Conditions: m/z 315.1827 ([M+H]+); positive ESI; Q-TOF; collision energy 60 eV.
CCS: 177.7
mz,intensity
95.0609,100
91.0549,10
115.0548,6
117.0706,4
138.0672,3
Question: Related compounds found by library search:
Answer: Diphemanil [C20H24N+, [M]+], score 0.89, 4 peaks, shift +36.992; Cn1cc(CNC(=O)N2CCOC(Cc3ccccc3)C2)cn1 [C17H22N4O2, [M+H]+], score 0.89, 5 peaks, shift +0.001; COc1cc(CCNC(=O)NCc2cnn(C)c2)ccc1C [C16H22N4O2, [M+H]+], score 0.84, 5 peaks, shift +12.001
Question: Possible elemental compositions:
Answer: C17H22N4O2 (+3.7 ppm), C13H27FO7 (+4.3 ppm), C12H20F2N8 (-7.9 ppm); 26 CHNOPSFCl formulas within 10 ppm
Question: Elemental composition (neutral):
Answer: C17H22N4O2
Question: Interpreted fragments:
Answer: 138.0672 C6H8N3O+, 117.0706 C9H9+, 115.0548 C9H7+, 95.0609 C5H7N2+, 91.0549 C7H7+
Question: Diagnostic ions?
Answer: 91.0549 = benzyl/tropylium
Question: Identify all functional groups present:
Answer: urea, benzene ring, morpholine, imidazole
Question: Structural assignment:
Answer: Cn1ccnc1CNC(=O)N1CCOC(Cc2ccccc2)C1
